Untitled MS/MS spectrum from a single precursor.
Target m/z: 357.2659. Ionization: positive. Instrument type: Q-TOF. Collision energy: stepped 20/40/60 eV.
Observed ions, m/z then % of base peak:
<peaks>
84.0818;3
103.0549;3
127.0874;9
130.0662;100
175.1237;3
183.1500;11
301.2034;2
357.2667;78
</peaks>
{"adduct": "[M+H]+", "formula": "C21H32N4O", "smiles": "CCN(Cc1ccc2[nH]ccc2c1)C(=O)NC1CCN(C(C)(C)C)CC1"}
